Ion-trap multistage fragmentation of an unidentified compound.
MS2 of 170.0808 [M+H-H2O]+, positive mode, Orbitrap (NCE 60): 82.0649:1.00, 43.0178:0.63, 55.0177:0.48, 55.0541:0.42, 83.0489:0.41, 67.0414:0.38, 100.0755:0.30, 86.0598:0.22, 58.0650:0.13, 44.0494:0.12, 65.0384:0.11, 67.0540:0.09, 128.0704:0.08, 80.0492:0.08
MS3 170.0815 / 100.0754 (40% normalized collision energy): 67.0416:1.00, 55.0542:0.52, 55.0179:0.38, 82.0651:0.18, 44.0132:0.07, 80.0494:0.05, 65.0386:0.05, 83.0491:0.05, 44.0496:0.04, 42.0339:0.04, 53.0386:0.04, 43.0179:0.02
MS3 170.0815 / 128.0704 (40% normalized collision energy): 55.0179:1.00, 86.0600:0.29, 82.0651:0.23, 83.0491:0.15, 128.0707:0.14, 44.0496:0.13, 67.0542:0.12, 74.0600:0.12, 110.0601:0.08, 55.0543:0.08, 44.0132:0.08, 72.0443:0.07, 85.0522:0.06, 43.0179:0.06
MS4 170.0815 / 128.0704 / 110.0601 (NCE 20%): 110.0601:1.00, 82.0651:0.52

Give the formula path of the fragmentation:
C8H12NO3+, minus C3H2O2 gives C5H10NO+
C8H12NO3+, minus C2H2O gives C6H10NO2+, minus H2O gives C6H8NO+
{"formula": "C8H13NO4", "smiles": "CC(=O)NC(C)C(=O)CCC(=O)O", "name": "Alaremycin 2"}
